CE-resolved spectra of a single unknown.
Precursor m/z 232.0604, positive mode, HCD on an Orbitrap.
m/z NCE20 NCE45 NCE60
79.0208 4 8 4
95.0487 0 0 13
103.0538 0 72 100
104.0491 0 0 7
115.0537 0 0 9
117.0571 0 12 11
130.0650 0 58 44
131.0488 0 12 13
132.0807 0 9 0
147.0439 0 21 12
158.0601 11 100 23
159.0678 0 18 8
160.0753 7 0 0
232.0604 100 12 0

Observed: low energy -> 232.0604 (C12H10NO4+) base peak; high energy -> 103.0538 (C8H7+) base peak.
{"adduct": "[M+H]+", "fragments": "159.0678 C10H9NO+, 158.0601 C10H8NO+, 130.0650 C9H8N+, 117.0571 C8H7N+, 103.0538 C8H7+", "formula": "C12H9NO4", "smiles": "O=C(O)c1cc(-c2ccc3c(c2)CCO3)on1"}
